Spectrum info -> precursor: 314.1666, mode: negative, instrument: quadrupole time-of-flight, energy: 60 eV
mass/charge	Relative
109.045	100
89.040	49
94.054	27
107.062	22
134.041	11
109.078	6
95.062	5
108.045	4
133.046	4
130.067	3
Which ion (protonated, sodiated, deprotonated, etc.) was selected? [M-H]-
Deduce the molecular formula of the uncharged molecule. C18H22FN3O
Best-matching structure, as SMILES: Cc1n[nH]c(C)c1CC(=O)NC1(Cc2cccc(F)c2)CCC1
Identify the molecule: 2-(3,5-dimethyl-1H-pyrazol-4-yl)-N-{1-[(3-fluorophenyl)methyl]cyclobutyl}acetamide
